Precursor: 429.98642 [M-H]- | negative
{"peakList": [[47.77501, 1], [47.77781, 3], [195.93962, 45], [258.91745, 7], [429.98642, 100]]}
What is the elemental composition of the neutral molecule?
C18H14BrN3O3S
Report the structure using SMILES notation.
Cc1cccc2c(CC(=O)NS(=O)(=O)c3cc(Br)cc(C#N)c3)c[nH]c12
Which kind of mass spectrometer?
Orbitrap ID-X
Energy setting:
20% (normalized)
